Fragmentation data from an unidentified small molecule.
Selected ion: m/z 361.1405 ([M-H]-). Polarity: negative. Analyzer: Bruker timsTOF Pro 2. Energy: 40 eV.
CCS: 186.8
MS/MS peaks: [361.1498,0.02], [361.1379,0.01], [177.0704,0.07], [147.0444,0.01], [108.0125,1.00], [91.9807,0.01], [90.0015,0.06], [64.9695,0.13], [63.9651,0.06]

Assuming [M-H]-, subtracting the adduct gives 361.1405 + 1.0073 = 362.1478 Da for the neutral.
formula_candidates=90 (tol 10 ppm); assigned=C16H24F2N2O3S; error=+0.6 ppm; rdbe=5
Which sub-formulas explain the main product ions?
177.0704 C6H13N2O2S-, loss of C10H10F2O
108.0125 C2H6NO2S-, loss of C14H17F2NO
90.0015 C2H4NOS-, loss of C14H19F2NO2
64.9695 HO2S-, loss of C16H22F2N2O
It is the C16H24F2N2O3S compound drawn as CCNS(=O)(=O)C1CCN(Cc2cc(C)c(OC(F)F)c(C)c2)C1.
